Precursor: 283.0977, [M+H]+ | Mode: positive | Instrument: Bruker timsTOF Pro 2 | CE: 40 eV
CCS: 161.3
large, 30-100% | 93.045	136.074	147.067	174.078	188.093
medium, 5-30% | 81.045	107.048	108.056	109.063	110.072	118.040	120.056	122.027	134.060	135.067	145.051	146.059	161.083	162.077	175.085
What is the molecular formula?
C10H14N6O2S
2D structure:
CS(=O)(=O)NCCNc1cncc(-n2cccn2)n1
